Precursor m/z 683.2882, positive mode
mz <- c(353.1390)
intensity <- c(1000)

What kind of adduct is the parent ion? [2M+Na]+. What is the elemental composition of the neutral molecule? C17H19FN4O2. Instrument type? Bruker timsTOF Pro 2. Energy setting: 20 eV. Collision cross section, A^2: 251.4.
